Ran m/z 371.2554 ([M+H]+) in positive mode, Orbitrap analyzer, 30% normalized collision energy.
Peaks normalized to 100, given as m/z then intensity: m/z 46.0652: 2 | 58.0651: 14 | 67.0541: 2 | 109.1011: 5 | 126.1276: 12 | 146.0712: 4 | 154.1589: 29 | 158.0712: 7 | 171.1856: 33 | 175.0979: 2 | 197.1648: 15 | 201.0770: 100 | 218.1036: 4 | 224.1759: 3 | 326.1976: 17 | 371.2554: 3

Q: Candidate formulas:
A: C20H30N6O (0.0 ppm), C20H38N2S2 (+1.3 ppm), C12H34N8O3S (+1.8 ppm), C15H30F4N6 (+3.6 ppm); 14 CHNOPSFCl formulas within 5 ppm
Q: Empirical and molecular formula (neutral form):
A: C20H30N6O
Q: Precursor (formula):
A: C20H31N6O+
Q: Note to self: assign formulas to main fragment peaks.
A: 326.1976 C18H24N5O+, 201.0770 C10H9N4O+, 197.1648 C11H21N2O+, 171.1856 C10H23N2+, 154.1589 C10H20N+
Q: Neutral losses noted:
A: C2H7N (dimethylamine or ethylamine) to 326.1976
Q: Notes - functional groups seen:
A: tertiary amine; urea; pyridine; imidazole
Q: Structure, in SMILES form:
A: CN(C)C(CNC(=O)NCc1ccc(-n2ccnc2)nc1)C1CCCCC1
